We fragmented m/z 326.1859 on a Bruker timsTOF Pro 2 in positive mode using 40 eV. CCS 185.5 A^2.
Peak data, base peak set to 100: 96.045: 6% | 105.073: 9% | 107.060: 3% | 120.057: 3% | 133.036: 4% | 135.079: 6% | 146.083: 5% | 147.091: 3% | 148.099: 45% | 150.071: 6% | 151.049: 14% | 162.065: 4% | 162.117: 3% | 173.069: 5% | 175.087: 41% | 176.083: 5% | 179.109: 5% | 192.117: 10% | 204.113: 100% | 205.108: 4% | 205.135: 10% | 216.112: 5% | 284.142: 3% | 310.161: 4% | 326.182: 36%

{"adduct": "[M+H]+", "formula": "C19H23N3O2", "name": "3-({1H,1aH,2H,3H,7bH-cyclopropa[a]naphthalen-1-yl}methyl)-1-methyl-1-[(5-methyl-1,2-oxazol-3-yl)methyl]urea", "smiles": "Cc1cc(CN(C)C(=O)NCC2C3CCc4ccccc4C32)no1"}
